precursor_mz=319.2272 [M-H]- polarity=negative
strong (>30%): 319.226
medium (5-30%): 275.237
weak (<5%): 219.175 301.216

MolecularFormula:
C20H32O3
Write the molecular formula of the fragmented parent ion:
C20H31O3-
Assigned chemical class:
Diterpenoids
Inferred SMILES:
C(C(=O)O)C(C)CCC1=C(C)C(=O)CC2C(C)(C)CCCC12C
Compound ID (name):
5-[(8aS)-2,5,5,8a-tetramethyl-3-oxo-4a,6,7,8-tetrahydro-4H-naphthalen-1-yl]-3-methylpentanoic acid
Instrument:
Orbitrap ID-X
Collision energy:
merged NCE 20/45/60
